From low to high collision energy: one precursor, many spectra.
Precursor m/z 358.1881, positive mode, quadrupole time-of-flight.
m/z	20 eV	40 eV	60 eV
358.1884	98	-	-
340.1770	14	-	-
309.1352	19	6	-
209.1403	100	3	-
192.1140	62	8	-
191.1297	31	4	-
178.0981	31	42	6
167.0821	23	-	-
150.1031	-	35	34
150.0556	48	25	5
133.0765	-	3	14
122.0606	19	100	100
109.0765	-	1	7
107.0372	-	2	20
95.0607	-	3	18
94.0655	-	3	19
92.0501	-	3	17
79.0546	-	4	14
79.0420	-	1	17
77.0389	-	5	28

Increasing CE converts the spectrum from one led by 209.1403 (C10H17N4O+) to one led by 122.0606 (C7H8NO+).
1. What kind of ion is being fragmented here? [M+H]+
2. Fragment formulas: 340.1770 C18H22N5O2+; 309.1352 C17H17N4O2+; 209.1403 C10H17N4O+; 192.1140 C10H14N3O+; 191.1297 C10H15N4+; 178.0981 C9H12N3O+; 167.0821 C8H11N2O2+; 150.1031 C8H12N3+
3. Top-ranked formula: C18H23N5O3
4. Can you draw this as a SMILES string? COc1cccc(CC(=O)NC2CCC(=O)N(C)C2c2ccnn2C)n1
